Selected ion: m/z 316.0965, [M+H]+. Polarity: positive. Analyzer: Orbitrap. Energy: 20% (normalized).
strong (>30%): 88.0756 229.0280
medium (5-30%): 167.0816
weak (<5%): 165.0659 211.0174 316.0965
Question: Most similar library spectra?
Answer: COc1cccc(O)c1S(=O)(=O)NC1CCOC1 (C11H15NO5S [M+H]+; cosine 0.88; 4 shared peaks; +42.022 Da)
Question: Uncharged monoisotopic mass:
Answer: 315.0889
Question: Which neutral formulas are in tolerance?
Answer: C11H23FNO2PS2 (+0.1 ppm), C12H14F5NO3 (-0.5 ppm), C12H17N3O5S (+1.1 ppm), C13H19ClN3O2P (-3.5 ppm); 30 CHNOPSFCl formulas within 5 ppm
Question: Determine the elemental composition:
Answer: C12H17N3O5S
Question: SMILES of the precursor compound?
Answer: O=C(O)c1cccc(CCNS(=O)(=O)N2CCOCC2)n1
